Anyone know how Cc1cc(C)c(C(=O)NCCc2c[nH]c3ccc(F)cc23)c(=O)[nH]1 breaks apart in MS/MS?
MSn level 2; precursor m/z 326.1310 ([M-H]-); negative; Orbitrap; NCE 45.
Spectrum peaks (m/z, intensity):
41.998:16 = CNO- | 122.061:16 = C7H8NO-
147.056:26 = C8H7N2O- | 165.066:100 = C8H9N2O2-
177.083:63 = C10H10FN2- | 326.130:5 = C18H17FN3O2-
